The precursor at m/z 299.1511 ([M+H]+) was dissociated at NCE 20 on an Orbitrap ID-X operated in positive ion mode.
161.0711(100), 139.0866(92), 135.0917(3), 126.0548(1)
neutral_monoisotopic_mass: 298.1430
Proposed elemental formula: C16H18N4O2
For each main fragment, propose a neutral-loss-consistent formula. 161.0711 C9H9N2O+; 139.0866 C7H11N2O+
What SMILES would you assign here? CN(Cc1cccc(=O)[nH]1)C(=O)Nc1cccc(C2CC2)n1
Compound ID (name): 1-(6-cyclopropylpyridin-2-yl)-3-methyl-3-[(6-oxo-1,6-dihydropyridin-2-yl)methyl]urea
